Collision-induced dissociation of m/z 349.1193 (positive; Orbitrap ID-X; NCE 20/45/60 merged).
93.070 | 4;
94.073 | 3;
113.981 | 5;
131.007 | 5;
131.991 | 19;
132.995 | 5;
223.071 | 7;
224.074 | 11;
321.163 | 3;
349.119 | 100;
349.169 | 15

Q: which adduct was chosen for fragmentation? [M+Na]+. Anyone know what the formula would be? C15H22N2O4S. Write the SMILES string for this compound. COc1cccc(S(=O)(=O)NCC(=O)N2CCCCC2C)c1. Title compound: 3-methoxy-N-[2-(2-methyl-1-piperidinyl)-2-oxoethyl]benzenesulfonamide.
